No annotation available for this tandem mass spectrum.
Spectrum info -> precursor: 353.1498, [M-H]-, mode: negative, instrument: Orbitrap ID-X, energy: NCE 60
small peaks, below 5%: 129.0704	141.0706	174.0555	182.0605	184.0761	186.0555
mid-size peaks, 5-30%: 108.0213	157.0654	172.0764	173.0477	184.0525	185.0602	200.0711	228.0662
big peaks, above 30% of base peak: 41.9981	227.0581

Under [M-H]-, neutral M equals 353.1498 + 1.0073 = 354.1571 Da.
Got 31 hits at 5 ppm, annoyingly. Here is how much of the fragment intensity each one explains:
C14H23N6O3P +0.4 ppm, 100%
C13H19FN8O3 +1.9 ppm, 100%
C20H22N2O4 -2.5 ppm, 100%
Tie-break: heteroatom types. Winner C20H22N2O4 (-2.5 ppm, RDBE 11); runner-up C14H23N6O3P needs more element kinds.
Reading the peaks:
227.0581 C13H9NO3-, loss of C7H12NO
200.0711 C12H10NO2-, loss of C8H11NO2
172.0764 C11H10NO-, loss of C9H11NO3
108.0213 C6H4O2-, loss of C14H17N2O2
41.9981 CNO-, loss of C19H21NO3; cyanate
What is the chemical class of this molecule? Biphenyls and derivatives
All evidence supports C20H22N2O4 with the connectivity NC(=O)c1cccc(-c2cc(OC(=O)NC3CCCCC3)ccc2O)c1.
